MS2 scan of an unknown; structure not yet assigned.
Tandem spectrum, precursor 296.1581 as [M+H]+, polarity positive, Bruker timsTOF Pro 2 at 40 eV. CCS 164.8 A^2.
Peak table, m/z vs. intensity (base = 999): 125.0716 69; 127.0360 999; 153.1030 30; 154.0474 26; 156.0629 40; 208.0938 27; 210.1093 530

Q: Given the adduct [M+H]+, what is the neutral mass? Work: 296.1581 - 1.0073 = 295.1508 Da.
Mass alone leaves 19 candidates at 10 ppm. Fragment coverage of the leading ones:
C10H17N9O2 +1.0 ppm, 69%
C10H25N5OS2 +2.6 ppm, 94%
C15H19F2N3O +4.1 ppm, 100%
C9H21N5O6 +5.6 ppm, 94%
C8H16F3N9 +9.3 ppm, 93%
Fragment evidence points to C15H19F2N3O; deviation +4.1 ppm, 7 rings plus double bonds.
My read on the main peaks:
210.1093 C12H14F2N+, loss of C3H6N2O
156.0629 C8H8F2N+, loss of C7H12N2O
153.1030 C8H13N2O+, loss of C7H7F2N
127.0360 C7H5F2+, loss of C8H15N3O
125.0716 C6H9N2O+, loss of C9H11F2N
Structural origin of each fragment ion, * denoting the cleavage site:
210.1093 *C1CCN(Cc2cc(F)cc(F)c2)CC1
153.1030 *CCC(CC*)N1CCNC1=O
127.0360 *Cc1cc(F)cc(F)c1
Our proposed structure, O=C1NCCN1C1CCN(Cc2cc(F)cc(F)c2)CC1, matches the formula C15H19F2N3O.
